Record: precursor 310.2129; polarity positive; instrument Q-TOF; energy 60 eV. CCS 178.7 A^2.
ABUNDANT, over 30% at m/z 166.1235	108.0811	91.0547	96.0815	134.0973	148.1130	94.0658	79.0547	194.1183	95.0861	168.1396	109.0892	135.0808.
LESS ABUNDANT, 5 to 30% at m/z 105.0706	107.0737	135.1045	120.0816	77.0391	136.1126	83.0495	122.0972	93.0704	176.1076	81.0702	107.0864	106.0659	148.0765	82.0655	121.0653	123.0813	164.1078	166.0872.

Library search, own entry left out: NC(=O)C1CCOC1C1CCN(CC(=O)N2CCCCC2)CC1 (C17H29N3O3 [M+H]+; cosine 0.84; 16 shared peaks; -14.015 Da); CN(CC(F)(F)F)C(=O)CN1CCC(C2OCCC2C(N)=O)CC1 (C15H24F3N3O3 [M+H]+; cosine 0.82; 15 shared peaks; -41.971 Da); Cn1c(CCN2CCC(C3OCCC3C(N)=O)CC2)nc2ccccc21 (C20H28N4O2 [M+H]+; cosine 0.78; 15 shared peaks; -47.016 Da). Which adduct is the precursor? [M+H]+. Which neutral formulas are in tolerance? C9H27N9OS (-1.0 ppm), C16H27N3O3 (+1.2 ppm), C13H28FN3O4 (-2.5 ppm), C14H24FN7 (-6.8 ppm), C16H30ClF2N (+6.9 ppm); 15 CHNOPSFCl formulas within 10 ppm. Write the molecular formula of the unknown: C16H27N3O3. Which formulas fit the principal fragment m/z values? 166.1235 C10H16NO+, 148.1130 C10H14N+, 134.0973 C9H12N+, 108.0811 C7H10N+, 96.0815 C6H10N+, 94.0658 C6H8N+, 91.0547 C7H7+, 79.0547 C6H7+. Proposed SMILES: CN(C(=O)CN1CCC(C2OCCC2C(N)=O)CC1)C1CC1.
